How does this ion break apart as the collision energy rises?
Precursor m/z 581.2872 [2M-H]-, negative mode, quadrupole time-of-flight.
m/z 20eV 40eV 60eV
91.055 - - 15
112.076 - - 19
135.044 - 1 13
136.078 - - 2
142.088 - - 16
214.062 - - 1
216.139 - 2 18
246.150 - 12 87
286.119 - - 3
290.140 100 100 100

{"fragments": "290.140 C16H20NO4-, 246.150 C15H20NO2-, 216.139 C14H18NO-, 142.088 C7H12NO2-, 135.044 C8H7O2-, 112.076 C6H10NO-, 91.055 C7H7-", "formula": "C16H21NO4", "smiles": "O=C(CC1CCOCC1)NCCc1ccc(C(=O)O)cc1"}
